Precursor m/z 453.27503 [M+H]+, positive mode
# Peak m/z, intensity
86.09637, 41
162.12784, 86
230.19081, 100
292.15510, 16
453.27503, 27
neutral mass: 452.2675
formula: C27H36N2O4
fragments: 292.15510 C16H22NO4+; 230.19081 C16H24N+; 162.12784 C11H16N+; 86.09637 C5H12N+
class: Phenylpiperidines
groups: carboxylic acid, amide, aniline nitrogen, benzene ring, piperidine
name: Repaglinide
smiles: CCOc1cc(CC(=O)NC(CC(C)C)c2ccccc2N2CCCCC2)ccc1C(=O)O
reported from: Salvia regla
instrument: Orbitrap ID-X
collision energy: 20% (normalized)
